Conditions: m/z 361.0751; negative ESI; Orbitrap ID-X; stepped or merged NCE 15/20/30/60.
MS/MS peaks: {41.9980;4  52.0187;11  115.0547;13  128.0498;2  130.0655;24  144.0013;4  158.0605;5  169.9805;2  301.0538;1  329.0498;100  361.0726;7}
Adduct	[M-H]-
Neutral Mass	362.0833
Precursor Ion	C18H15ClFN2O3-
Fragments	130.0655 C9H8N-, 115.0547 C9H7-, 52.0187 C3H2N-
Diagnostic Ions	41.9980 = cyanate
Formula	C18H16ClFN2O3
Rdbe	11
Groups	amide, methoxy, carbamate, benzene ring, aryl fluoride, aryl chloride
Smiles	COC(=O)N1CCc2ccccc2C1C(=O)Nc1ccc(F)c(Cl)c1
